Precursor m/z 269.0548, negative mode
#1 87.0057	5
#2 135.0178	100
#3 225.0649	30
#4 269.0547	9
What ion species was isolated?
[M-H]-
Monoisotopic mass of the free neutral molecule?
270.0616
Possible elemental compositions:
C13H13F2O2P (-0.2 ppm), C8H15ClN2O6 (+0.8 ppm), C12H9F3N2O2 (+1.7 ppm), C9H11ClN6O2 (-4.2 ppm), C10H14F3O3P (-4.4 ppm); 30 CHNOPSFCl formulas within 10 ppm
Suggest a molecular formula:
C12H9F3N2O2
Fragment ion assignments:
225.0649 C11H8F3N2-, 135.0178 C4H2F3N2-
Rings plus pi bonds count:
8
SMILES:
O=C(O)c1ccc(Cn2ccc(C(F)(F)F)n2)cc1
Known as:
4-{[3-(trifluoromethyl)-1H-pyrazol-1-yl]methyl}benzoic acid
MS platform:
Bruker timsTOF Pro 2
Which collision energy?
stepped 20/40/60 eV
Collision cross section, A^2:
163.6
